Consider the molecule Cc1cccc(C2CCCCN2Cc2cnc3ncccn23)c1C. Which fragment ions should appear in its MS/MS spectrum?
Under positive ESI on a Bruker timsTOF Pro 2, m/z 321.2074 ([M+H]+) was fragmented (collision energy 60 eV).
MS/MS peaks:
79.0296 8
80.0373 5
82.0668 5
91.0542 25
103.0542 5
104.0622 6
105.0694 6
117.0702 8
119.0859 100
120.0561 36
129.0700 6
130.0783 8
131.0830 4
132.0553 13
133.0640 16
134.0713 17
143.0848 4
144.0934 3
145.1015 8
157.0992 6
Collision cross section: 173.2
